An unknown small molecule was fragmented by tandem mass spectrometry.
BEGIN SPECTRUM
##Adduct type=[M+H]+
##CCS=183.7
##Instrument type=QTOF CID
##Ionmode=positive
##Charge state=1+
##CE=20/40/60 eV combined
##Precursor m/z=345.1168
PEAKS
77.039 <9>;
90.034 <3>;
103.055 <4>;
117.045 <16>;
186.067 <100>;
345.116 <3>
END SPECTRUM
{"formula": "C17H14F2N4O2", "smiles": "Cc1nn(-c2ccccc2)nc1C(=O)Nc1ccc(OC(F)F)cc1", "name": "N-[4-(difluoromethoxy)phenyl]-5-methyl-2-phenyl-2H-1,2,3-triazole-4-carboxamide"}
